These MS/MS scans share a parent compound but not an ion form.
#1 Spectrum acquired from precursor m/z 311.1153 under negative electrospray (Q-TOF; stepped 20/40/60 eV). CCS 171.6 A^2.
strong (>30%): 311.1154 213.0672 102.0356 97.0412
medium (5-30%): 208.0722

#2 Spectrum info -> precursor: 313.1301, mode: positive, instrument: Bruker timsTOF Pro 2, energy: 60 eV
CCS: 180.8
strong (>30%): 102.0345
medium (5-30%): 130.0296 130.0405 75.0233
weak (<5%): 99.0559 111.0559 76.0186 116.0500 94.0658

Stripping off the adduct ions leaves 312.1226 from 311.1153 as [M-H]-; 312.1228 from 313.1301 as [M+H]+.
Formula: C16H16N4O3
Fragments: from the [M-H]- precursor, 213.0672 C12H9N2O2-, 208.0722 C9H10N3O3-, 102.0356 C7H4N-, 97.0412 C4H5N2O-
Smiles: Cn1cc(OC2COCC2NC(=O)c2ccc(C#N)cc2)cn1
